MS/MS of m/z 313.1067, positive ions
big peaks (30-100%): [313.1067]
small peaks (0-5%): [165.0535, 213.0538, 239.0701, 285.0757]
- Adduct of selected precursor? [M+H]+
- Neutral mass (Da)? 312.0998
- Formulas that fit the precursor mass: C18H16O5 (-1.1 ppm), C10H18ClFN4O4 (-2.0 ppm), C11H16N6O3S (-3.3 ppm), C19H20S2 (-3.9 ppm); 30 CHNOPSFCl formulas within 5 ppm
- What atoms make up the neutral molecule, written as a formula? C18H16O5
- In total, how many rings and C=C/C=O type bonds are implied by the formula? 11
- Which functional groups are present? ester; benzene ring
- SMILES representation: CCOC(=O)C(C)Oc1ccc2c(c1)oc(=O)c1ccccc12
- Which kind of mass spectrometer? Orbitrap ID-X
- Which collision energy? NCE 20
